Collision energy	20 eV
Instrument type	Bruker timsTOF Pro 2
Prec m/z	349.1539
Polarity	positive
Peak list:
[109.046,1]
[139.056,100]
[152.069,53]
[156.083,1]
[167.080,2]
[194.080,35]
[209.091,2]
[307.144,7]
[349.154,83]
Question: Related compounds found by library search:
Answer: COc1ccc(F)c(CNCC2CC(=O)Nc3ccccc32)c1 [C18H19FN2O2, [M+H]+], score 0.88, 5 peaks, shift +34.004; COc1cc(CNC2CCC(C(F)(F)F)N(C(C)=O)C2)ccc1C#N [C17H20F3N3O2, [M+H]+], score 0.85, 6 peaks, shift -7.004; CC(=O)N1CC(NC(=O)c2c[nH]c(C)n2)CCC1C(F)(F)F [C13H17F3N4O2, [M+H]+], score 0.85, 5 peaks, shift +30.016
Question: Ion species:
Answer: [M+H]+
Question: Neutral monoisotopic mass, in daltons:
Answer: 348.1461
Question: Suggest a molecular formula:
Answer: C16H20F4N2O2
Question: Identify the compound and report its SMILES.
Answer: COc1cccc(CNC2CCC(C(F)(F)F)N(C(C)=O)C2)c1F
Question: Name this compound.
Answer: 1-(5-{[(2-fluoro-3-methoxyphenyl)methyl]amino}-2-(trifluoromethyl)piperidin-1-yl)ethan-1-one
